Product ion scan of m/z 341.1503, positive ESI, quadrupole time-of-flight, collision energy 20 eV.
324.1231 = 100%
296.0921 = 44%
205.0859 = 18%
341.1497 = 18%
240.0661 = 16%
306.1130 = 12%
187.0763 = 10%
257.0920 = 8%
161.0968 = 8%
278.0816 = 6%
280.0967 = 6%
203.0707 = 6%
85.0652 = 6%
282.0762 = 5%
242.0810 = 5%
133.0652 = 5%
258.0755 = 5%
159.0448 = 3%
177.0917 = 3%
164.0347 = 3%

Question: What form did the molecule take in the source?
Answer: [M+H]+
Question: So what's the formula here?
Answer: C19H20N2O4
Question: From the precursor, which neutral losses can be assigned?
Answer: H3N (ammonia) to 324.1231
Question: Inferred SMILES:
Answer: NC(=O)c1cccc(NC(=O)c2cccc(OCC3CCCO3)c2)c1
